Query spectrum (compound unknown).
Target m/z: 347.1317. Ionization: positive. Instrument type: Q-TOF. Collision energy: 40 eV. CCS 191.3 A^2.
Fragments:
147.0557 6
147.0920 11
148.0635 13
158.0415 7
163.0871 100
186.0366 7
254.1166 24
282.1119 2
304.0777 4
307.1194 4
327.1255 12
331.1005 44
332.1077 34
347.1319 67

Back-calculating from [M+H]+, 347.1317 - 1.0073 yields a neutral mass of 346.1244 Da.
At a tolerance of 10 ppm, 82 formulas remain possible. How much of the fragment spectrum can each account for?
C12H22N6O2S2 -0.4 ppm, 72%
C8H18F3N8O2P +0.5 ppm, 95%
C17H16F2N4O2 +0.8 ppm, 98%
C11H18N6O7 +2.1 ppm, 78%
C12H17ClF2N8 +3.3 ppm, 77%
Fragment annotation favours C17H16F2N4O2, with a +0.8 ppm error and RDBE of 11.
Major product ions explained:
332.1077 C16H14F2N4O2+, loss of a methyl radical (CH3)
331.1005 C16H13F2N4O2+, loss of CH4
327.1255 C17H16FN4O2+, loss of hydrogen fluoride (FH)
307.1194 C17H15N4O2+, loss of F2H2
304.0777 C14H10F2N4O2+, loss of C3H7
158.0415 C7H6F2NO+, loss of C10H11N3O
Taken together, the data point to CC(C)c1ccc(-c2noc(-c3ccnc(OCC(F)F)c3)n2)cn1 (C17H16F2N4O2).
